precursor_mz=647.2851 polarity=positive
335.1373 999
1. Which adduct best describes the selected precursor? [2M+Na]+
2. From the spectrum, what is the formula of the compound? C18H20N2O3
3. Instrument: Bruker timsTOF Pro 2
4. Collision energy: stepped 20/40/60 eV
5. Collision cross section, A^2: 255.7
